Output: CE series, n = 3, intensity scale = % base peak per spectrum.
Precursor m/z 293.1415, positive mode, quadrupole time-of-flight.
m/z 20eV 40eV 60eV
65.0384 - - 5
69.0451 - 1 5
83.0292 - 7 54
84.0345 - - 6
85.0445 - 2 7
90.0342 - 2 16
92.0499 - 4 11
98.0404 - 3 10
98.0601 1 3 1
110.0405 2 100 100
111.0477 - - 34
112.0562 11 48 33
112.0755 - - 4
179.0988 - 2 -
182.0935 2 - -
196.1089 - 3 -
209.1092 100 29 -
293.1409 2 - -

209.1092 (C11H14FN2O+) is most intense at low collision energy but is overtaken by 110.0405 (C6H5FN+) at high collision energy.
Adduct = [M+H]+
Fragments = 209.1092 C11H14FN2O+; 112.0562 C6H7FN+; 110.0405 C6H5FN+; 92.0499 C6H6N+; 90.0342 C6H4N+
Formula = C14H17FN4O2
Smiles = Cc1noc(C2C(C)OCCN2Cc2cncc(F)c2)n1
